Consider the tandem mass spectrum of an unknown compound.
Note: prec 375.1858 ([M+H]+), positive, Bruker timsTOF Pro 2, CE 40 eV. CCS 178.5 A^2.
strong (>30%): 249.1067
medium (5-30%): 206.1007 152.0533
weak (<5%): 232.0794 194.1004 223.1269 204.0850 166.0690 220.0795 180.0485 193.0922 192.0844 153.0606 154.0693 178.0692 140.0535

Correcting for [M+H]+, the parent compound comes out at 375.1858 - 1.0073 = 374.1785 Da.
78 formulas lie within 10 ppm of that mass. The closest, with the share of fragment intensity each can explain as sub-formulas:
C16H27FN4O3S -0.7 ppm, 97%
C17H31N2O3PS -2.1 ppm, 96%
C19H26N4O2S +2.3 ppm, 99%
C11H22N10O5 +2.8 ppm, 98%
C14H27ClN8S +4.6 ppm, 95%
Both C19H26N4O2S and C11H22N10O5 account for the product ions equally. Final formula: C19H26N4O2S (+2.3 ppm, RDBE 9).
Formulas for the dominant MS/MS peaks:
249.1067 C13H17N2OS+, loss of C6H10N2O
232.0794 C13H14NOS+, loss of C6H13N3O
223.1269 C12H19N2S+, loss of C7H8N2O2
206.1007 C12H16NS+, loss of C7H11N3O2
194.1004 C11H16NS+, loss of C8H11N3O2
152.0533 C8H10NS+, loss of C11H17N3O2
Annotation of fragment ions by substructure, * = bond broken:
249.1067 *C(=O)N1CCCC(c2nc3c(s2)CCCC3)C1
223.1269 *N1CCCC(c2nc3c(s2)CCCC3)C1
206.1007 *CCCC(C*)c1nc2c(s1)CCCC2
152.0533 *C(*)c1nc2c(s1)CCCC2
Formula C19H26N4O2S - structure Cc1cc(CCNC(=O)N2CCCC(c3nc4c(s3)CCCC4)C2)on1.
